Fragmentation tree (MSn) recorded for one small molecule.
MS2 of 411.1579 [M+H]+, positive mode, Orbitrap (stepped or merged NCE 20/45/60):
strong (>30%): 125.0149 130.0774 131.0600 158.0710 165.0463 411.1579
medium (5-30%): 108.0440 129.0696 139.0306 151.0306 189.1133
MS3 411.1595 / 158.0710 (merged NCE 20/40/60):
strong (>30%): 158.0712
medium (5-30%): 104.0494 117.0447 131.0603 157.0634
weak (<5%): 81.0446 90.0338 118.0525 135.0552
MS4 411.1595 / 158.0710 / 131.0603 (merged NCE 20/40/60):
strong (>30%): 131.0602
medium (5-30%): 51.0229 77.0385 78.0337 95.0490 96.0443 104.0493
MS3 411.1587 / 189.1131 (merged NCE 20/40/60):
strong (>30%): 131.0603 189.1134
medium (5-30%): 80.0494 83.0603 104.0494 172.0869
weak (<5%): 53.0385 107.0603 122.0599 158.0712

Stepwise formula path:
C22H24ClN4O2+, minus C13H16ClNO2 gives C9H8N3+, minus CHN gives C8H7N2+
C22H24ClN4O2+, minus C12H11ClO2 gives C10H13N4+
FORMULA	C22H23ClN4O2
SMILES	c1ccnc(-n2ccnc2C)c1CNC(=O)C1(c2ccccc2Cl)CCOCC1
